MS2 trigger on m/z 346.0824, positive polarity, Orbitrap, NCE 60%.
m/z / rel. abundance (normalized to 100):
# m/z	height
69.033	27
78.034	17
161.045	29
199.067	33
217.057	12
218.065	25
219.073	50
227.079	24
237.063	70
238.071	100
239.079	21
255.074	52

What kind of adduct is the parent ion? [M+H]+
Which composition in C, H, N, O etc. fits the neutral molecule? C14H14F3N3O2S
Report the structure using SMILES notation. CN(C)S(=O)(=O)c1ccc(Nc2cccc(C(F)(F)F)c2)nc1
Compound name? N,N-dimethyl-6-[3-(trifluoromethyl)anilino]-3-pyridinesulfonamide
